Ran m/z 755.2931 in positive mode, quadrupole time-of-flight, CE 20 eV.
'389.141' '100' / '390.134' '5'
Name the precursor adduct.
[2M+Na]+
Determine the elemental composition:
C17H20F2N4O3
Looking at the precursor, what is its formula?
C34H40F4N8NaO6+
